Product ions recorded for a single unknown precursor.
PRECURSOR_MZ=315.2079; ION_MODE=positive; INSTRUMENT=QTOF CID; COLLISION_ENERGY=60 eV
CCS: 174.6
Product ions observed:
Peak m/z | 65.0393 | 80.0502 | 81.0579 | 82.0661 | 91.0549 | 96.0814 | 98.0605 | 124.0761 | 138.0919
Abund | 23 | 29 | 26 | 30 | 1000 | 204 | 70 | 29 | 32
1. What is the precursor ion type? [M+H]+
2. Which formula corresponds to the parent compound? C19H26N2O2
3. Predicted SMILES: Cc1noc(C)c1C(C)(C)C(=O)NC(C)CCc1ccccc1
4. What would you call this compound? 2-(3,5-dimethyl-1,2-oxazol-4-yl)-2-methyl-N-(4-phenylbutan-2-yl)propanamide
